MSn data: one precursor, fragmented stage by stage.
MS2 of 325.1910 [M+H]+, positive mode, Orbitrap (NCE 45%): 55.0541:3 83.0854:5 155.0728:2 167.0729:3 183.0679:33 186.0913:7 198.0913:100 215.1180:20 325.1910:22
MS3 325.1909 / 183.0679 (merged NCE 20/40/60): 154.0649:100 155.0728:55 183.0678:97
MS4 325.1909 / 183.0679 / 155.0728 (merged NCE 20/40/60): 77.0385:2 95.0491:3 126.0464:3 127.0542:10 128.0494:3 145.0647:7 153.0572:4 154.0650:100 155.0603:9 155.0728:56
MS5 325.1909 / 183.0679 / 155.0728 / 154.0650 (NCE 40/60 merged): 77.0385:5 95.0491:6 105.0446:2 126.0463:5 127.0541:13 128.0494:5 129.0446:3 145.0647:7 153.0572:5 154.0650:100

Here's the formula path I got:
C20H25N2O2+, minus C8H16NO gives C12H9NO+, minus CO gives C11H9N+, minus H gives C11H8N+
1. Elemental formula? C20H24N2O2
2. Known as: 2-CYCLOPENTYL-N-{[2-(4-METHOXYPHENYL)PYRIDIN-3-YL]METHYL}ACETAMIDE
3. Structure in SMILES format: COc1ccc(-c2ncccc2CNC(=O)CC2CCCC2)cc1
